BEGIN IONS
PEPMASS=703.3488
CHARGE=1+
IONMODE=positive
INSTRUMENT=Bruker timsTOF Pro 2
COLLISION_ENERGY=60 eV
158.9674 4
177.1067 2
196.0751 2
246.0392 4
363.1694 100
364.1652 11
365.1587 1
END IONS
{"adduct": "[2M+Na]+", "formula": "C20H24N2O3", "smiles": "Cc1c(C(=O)NC(C)COC2CCOC2)cccc1-c1ccccn1"}
